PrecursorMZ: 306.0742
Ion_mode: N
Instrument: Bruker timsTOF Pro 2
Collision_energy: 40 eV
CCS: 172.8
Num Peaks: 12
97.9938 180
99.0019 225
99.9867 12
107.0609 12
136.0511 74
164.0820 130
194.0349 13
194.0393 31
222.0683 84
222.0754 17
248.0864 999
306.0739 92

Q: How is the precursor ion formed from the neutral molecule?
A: [M-H]-
Q: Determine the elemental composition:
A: C14H17N3OS2
Q: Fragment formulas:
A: 194.0393 C8H8N3OS-, 99.0019 C3H3N2S-, 97.9938 C3H2N2S-
Q: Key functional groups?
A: amide; tertiary amine; pyrrolidine; thiophene; thiazole
Q: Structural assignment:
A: CC(C(=O)Nc1nccs1)N1CCCC1c1ccsc1
